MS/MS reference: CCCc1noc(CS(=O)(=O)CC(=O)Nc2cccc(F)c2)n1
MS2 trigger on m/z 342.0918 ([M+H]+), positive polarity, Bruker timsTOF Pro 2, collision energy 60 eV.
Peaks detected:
peakList = [
    (83.029,6),
    (83.061,15,"C4H7N2+"),
    (85.077,26,"C4H9N2+"),
    (92.049,13,"C6H6N+"),
    (95.030,10,"C6H4F+"),
    (95.033,4),
    (104.965,12,"C2HO3S+"),
    (107.029,12),
    (108.036,6),
    (109.045,13,"C7H6F+"),
    (111.047,11),
    (111.055,4,"C5H7N2O+"),
    (112.056,35,"C6H7FN+"),
    (124.056,15,"C7H7FN+"),
    (126.079,5,"C6H10N2O+"),
    (135.048,4),
    (138.036,6),
    (143.007,10),
    (144.010,9),
    (145.003,100)
]
